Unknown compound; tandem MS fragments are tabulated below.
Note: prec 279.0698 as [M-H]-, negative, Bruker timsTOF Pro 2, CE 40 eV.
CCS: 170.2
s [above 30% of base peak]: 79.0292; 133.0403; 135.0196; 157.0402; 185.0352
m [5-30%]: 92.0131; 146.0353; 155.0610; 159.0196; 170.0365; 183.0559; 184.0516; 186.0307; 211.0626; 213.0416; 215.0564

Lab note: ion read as [M-H]-, so M = 279.0698 + 1.0073 = 280.0771 Da.
A 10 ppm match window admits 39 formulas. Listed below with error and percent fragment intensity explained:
C12H10F2N4O2 -0.4 ppm, 65%
C13H14FN2O2P -2.2 ppm, 52%
C7H13FN6O3S +6.0 ppm, 56%
Result: C12H10F2N4O2 explains the most MS/MS signal at -0.4 ppm, RDBE 9.
Which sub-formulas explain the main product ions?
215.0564 C10H7N4O2-, loss of C2H2F2
213.0416 C10H5N4O2-, loss of C2H4F2
211.0626 C11H7N4O-, loss of CH2F2O
184.0516 C10H6N3O-, loss of C2H3F2NO
135.0196 C6H3N2O2-, loss of C6H6F2N2
133.0403 C7H5N2O-, loss of C5H4F2N2O
79.0292 C4H3N2-, loss of C8H6F2N2O2
Rough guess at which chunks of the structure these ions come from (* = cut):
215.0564 *Oc1cccc(NC(=O)c2ccnnc2)n1
213.0416 *Oc1cccc(NC(=O)c2ccnnc2)n1
135.0196 *Oc1cccc(NC(*)=O)n1
79.0292 *c1ccnnc1
On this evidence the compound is N-[6-(2,2-difluoroethoxy)pyridin-2-yl]pyridazine-4-carboxamide (C12H10F2N4O2), SMILES c1cc(NC(=O)c2ccnnc2)nc(OCC(F)F)c1.
